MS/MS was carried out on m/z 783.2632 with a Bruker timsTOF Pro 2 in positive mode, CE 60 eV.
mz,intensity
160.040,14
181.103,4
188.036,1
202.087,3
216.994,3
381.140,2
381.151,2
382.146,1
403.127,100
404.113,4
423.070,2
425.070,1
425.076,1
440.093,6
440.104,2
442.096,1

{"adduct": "[2M+Na]+", "neutral_mass": "380.1372", "formula": "C21H20N2O5", "groups": "amide; imide; benzene ring", "smiles": "O=C(CN1C(=O)c2ccccc2C1=O)Nc1cccc(OCC2CCCO2)c1"}
